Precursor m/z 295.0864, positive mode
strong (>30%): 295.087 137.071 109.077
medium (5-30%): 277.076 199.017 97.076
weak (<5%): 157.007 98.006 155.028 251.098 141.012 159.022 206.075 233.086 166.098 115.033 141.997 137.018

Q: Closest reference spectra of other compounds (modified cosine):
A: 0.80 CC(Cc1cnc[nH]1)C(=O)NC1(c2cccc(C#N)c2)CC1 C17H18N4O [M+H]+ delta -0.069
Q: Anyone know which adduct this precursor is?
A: [M+H]+
Q: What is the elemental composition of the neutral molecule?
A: C12H14N4O3S
Q: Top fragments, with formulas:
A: 277.076 C12H13N4O2S+, 199.017 C7H7N2O3S+, 157.007 C5H5N2O2S+, 137.071 C7H9N2O+, 109.077 C6H9N2+, 97.076 C5H9N2+
Q: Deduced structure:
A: c1sc(CNC(=O)Cn2nc(C)cc2C)nc1C(=O)O
Q: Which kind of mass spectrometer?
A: Bruker timsTOF Pro 2
Q: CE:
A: 20 eV
Q: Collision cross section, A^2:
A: 158.6
